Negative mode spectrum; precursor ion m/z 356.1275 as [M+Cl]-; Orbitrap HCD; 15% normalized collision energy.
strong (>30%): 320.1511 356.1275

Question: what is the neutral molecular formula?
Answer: C18H19N5O
Question: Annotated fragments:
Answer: 320.1511 C18H18N5O-
Question: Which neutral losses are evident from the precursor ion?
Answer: ClH (hydrogen chloride) to 320.1511
Question: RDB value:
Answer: 12
Question: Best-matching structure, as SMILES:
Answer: N#Cc1ccc(C(=O)NCC2CCN(c3ncccn3)CC2)cc1
